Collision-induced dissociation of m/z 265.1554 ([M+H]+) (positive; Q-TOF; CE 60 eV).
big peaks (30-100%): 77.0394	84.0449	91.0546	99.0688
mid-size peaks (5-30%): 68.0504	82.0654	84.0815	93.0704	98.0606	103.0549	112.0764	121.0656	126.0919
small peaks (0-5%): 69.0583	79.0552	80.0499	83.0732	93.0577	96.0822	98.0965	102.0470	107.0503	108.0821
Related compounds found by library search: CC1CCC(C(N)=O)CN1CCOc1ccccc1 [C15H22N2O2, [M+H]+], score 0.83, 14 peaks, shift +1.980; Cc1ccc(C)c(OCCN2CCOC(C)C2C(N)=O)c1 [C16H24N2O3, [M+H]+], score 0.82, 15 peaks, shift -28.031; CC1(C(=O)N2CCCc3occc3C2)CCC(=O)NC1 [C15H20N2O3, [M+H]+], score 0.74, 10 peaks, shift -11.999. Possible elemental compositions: C11H21FN2O4 (-1.6 ppm), C14H20N2O3 (+2.8 ppm), C13H25ClO3 (-4.2 ppm), C12H17FN6 (-6.6 ppm), C11H24N2O3S (-10.0 ppm); 13 CHNOPSFCl formulas within 10 ppm. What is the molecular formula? C14H20N2O3. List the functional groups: amide, tertiary amine, benzene ring, morpholine. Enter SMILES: CC1OCCN(CCOc2ccccc2)C1C(N)=O.
